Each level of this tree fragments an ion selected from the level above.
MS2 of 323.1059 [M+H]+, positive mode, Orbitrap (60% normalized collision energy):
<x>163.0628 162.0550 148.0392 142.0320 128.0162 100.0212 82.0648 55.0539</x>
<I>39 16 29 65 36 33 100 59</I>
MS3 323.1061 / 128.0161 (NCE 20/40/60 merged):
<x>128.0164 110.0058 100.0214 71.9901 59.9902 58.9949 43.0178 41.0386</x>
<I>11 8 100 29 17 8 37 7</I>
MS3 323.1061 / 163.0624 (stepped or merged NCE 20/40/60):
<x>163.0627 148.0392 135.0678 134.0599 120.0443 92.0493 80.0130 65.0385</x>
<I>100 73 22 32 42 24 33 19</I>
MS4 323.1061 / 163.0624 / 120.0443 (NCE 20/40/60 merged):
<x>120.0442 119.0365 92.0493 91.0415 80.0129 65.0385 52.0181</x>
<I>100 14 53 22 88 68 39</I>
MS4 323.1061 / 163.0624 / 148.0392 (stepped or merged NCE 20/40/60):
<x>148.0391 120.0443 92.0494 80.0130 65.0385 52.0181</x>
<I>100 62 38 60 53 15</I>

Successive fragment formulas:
C15H19N2O4S+, minus C10H13NO3 gives C5H6NOS+
C15H19N2O4S+, minus C6H10NO2S gives C9H9NO2+, minus C2H3O gives C7H6NO+
C15H19N2O4S+, minus C6H10NO2S gives C9H9NO2+, minus CH3 gives C8H6NO2+
1. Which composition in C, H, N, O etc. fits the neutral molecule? C15H18N2O4S
2. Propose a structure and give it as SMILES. COc1ccc(NC(=O)CSc2nc(C)c(C)o2)cc1OC
